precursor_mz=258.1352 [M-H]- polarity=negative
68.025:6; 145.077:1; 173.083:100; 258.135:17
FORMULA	C13H17N5O
FRAGMENTS	173.083 C9H9N4-, 68.025 C2H2N3-
GROUPS	amide, primary amine, benzene ring
SMILES	CC(CN)C(=O)Nc1cccc(Cn2cncn2)c1
INSTRUMENT	Orbitrap ID-X
COLLISION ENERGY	30% (normalized)
